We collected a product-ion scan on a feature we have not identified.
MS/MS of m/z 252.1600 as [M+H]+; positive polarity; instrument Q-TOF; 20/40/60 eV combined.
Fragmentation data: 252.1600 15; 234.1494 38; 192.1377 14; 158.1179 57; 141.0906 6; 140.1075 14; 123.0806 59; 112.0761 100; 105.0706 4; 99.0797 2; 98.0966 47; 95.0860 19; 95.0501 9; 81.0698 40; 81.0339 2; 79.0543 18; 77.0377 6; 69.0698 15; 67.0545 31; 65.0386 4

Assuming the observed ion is [M+H]+, M is 252.1600 - 1.0073 = 251.1527 Da.
8 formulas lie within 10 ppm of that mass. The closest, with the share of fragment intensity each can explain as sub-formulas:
C14H21NO3 +2.3 ppm, 96%
C8H22N5O2P +6.4 ppm, 81%
C7H18FN7O2 +8.5 ppm, 71%
Fragment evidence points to C14H21NO3; deviation +2.3 ppm, 5 rings plus double bonds.
Interpreting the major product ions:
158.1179 C8H16NO2+, loss of C6H6O
123.0806 C8H11O+, loss of C6H11NO2
112.0761 C6H10NO+, loss of C8H12O2
98.0966 C6H12N+, loss of C8H10O3
81.0698 C6H9+, loss of C8H13NO3
This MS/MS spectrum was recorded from O=C(O)CC1(NC(=O)C2CC=CC2)CCCCC1, which has the formula C14H21NO3.
Remember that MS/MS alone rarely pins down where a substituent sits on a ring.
